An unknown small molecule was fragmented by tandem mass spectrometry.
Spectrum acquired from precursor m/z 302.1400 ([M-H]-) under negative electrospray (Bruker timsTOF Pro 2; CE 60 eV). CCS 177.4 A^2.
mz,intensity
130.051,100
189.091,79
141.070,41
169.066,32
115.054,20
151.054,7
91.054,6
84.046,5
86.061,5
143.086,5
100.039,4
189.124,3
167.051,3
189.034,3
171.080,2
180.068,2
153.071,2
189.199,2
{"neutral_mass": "303.1471", "fragments": "189.091 C12H13O2-, 169.066 C12H9O-, 141.070 C11H9-, 130.051 C5H8NO3-, 115.054 C9H7-", "formula": "C17H21NO4", "rdbe": "8", "groups": "carboxylic acid, amide, benzene ring, morpholine", "smiles": "O=C(O)C1COCCN1C(=O)CC1CCc2ccccc2C1"}
